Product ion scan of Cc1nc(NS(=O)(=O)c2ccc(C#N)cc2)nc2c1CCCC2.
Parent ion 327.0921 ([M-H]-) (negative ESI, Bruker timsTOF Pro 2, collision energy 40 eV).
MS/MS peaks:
327.0919   7, 263.1306   92, 222.1072   12, 221.1096   42, 162.1040   59, 146.0724   18, 145.0777   11, 142.0415   54, 121.0772   7, 118.0304   22, 117.0462   100, 116.0502   8
Collision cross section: 178.9
